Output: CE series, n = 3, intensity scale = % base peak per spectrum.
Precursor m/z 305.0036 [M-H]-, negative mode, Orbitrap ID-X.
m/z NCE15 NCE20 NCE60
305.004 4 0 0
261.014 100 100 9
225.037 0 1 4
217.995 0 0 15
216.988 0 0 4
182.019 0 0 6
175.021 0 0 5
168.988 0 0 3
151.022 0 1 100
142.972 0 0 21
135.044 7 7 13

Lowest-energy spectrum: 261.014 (C14H10ClOS-) on top. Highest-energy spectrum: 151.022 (C8H7OS-) on top.
Fragment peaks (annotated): 261.014 C14H10ClOS-; 217.995 C12H7ClS-; 151.022 C8H7OS-; 142.972 C6H4ClS-
Based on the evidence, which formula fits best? C15H11ClO3S
What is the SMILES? c1(C(=O)O)cc(Cl)ccc1Sc1ccc(C(C)=O)cc1
